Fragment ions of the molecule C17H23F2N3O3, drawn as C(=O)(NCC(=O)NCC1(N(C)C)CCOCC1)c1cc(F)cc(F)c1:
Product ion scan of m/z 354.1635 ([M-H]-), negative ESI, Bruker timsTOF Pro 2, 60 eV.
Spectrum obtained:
73.0093|18, 93.0153|100, 113.0219|89, 152.0324|3
CCS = 181.0
